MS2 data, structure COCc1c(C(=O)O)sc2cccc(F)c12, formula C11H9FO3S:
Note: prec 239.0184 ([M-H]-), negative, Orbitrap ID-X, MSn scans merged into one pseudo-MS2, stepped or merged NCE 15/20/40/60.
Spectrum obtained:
strong (>30%): 165.0174 195.0277
medium (5-30%): 68.9803 82.9959 99.0239 119.0300 151.0020 157.0114 164.0098 177.0175
weak (<5%): 56.9802 70.9959 133.0456 145.0115 239.0176
